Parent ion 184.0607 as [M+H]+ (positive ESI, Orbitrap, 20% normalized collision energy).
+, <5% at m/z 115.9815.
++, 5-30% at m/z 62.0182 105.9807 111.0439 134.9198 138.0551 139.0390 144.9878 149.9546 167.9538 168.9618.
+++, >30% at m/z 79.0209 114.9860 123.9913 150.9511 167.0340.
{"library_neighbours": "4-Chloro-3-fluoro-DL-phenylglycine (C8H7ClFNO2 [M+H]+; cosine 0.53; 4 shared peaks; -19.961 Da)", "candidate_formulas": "C8H9NO4 (+1.5 ppm), C6H11F2NOS (+2.6 ppm), C5H10FNO5 (-4.8 ppm)", "formula": "C8H9NO4", "neutral_losses": "H3N (ammonia) to 167.0340; CH2O2 (formic acid (or H2O + CO)) to 138.0551", "rdbe": "5", "smiles": "NC(C(=O)O)c1cc(O)cc(O)c1", "name": "3,5-Dihydroxyphenylglycine"}
